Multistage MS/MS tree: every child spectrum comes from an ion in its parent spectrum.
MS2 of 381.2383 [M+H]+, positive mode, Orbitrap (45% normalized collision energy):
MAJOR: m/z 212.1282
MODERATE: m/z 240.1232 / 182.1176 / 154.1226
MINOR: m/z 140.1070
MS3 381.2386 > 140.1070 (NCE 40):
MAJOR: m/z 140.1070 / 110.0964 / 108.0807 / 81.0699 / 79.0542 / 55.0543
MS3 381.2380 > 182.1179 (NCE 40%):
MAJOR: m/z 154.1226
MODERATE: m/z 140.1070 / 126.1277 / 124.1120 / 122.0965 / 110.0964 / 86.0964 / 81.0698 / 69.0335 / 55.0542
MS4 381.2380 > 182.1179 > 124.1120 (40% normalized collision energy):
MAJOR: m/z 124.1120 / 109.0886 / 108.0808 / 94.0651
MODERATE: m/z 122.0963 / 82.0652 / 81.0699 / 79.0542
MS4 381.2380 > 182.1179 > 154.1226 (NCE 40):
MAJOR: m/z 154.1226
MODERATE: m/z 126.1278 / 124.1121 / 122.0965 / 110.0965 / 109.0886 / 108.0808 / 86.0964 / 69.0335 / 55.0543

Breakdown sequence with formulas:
C20H33N2O5+ -(C12H19NO4)-> C8H14NO+
C20H33N2O5+ -(C10H17NO3)-> C10H16NO2+ -(C2H2O2)-> C8H14N+
C20H33N2O5+ -(C10H17NO3)-> C10H16NO2+ -(CO)-> C9H16NO+
Q: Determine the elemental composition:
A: C20H32N2O5
Q: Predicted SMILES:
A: CC1(C)CN(C(=O)COCC(=O)N2CC(C)(C)C3COCC32)C2COCC21
